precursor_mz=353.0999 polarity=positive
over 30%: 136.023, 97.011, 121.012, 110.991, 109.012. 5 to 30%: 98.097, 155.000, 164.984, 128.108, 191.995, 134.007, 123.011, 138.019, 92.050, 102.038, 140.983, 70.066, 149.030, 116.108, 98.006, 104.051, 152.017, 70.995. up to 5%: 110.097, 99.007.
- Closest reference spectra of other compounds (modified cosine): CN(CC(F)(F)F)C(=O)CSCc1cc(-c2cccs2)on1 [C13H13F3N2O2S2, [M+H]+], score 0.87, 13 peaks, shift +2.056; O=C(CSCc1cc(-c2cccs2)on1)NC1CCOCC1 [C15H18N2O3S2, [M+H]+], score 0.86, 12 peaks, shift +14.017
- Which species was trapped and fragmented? [M+H]+
- Possible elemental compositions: C14H25O4PS2 (-1.6 ppm), C16H20N2O3S2 (+3.1 ppm), C11H12F4N6O3 (+5.5 ppm), C14H11F3N6O2 (+8.7 ppm); 117 CHNOPSFCl formulas within 10 ppm
- What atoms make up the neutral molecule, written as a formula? C16H20N2O3S2
- Give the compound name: 1-(2,6-dimethylmorpholin-4-yl)-2-({[5-(thiophen-2-yl)-1,2-oxazol-3-yl]methyl}sulfanyl)ethan-1-one
- SMILES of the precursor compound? o1nc(CSCC(=O)N2CC(C)OC(C)C2)cc1-c1cccs1
- Instrument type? Bruker timsTOF Pro 2
- Collision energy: 60 eV
- CCS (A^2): 184.6
